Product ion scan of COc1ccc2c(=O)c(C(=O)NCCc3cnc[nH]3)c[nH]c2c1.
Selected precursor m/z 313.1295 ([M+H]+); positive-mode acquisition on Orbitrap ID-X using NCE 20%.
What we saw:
95.060 4
112.087 79
220.061 4
295.119 11
313.130 100
